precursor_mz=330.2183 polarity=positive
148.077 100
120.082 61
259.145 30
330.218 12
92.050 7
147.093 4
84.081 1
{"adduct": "[M+H]+", "formula": "C19H27N3O2", "fragments": "259.145 C15H19N2O2+, 148.077 C9H10NO+, 147.093 C9H11N2+, 120.082 C8H10N+, 92.050 C6H6N+", "groups": "amide; pyridine", "smiles": "O=C(CCCc1ccccn1)NC1(C(=O)NCC2CC2)CCCC1", "instrument": "Bruker timsTOF Pro 2", "collision_energy": "20/40/60 eV combined", "ccs": "181.7"}
